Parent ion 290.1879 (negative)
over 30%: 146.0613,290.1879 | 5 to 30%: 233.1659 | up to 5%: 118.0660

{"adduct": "[M-H]-", "formula": "C16H25N3O2", "smiles": "CCC(C)(C)NC(=O)CNc1cccc(C)c1C(=O)NC", "instrument": "Bruker timsTOF Pro 2", "collision_energy": "20 eV", "ccs": "168.2"}
